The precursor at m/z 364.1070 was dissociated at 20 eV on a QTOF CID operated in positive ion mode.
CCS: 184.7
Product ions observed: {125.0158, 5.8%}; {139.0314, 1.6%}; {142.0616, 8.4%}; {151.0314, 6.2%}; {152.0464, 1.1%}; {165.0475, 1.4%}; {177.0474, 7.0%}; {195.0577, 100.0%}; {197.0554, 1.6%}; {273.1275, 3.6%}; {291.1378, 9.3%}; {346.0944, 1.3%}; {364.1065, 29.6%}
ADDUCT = [M+H]+
NEUTRAL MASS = 363.0986
PRECURSOR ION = C17H19ClN3O4+
FRAGMENTS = 177.0474 C11H10Cl+; 151.0314 C9H8Cl+; 142.0616 C5H8N3O2+; 125.0158 C7H6Cl+
DIAGNOSTIC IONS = 125.0158 = chlorobenzyl
FORMULA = C17H18ClN3O4
RDBE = 10
GROUPS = carboxylic acid, amide, benzene ring, pyrazole, aryl chloride
SMILES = O=C(O)Cn1ccc(NC(=O)C2(c3ccccc3Cl)CCOCC2)n1
NAME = 2-{3-[4-(2-chlorophenyl)oxane-4-amido]-1H-pyrazol-1-yl}acetic acid
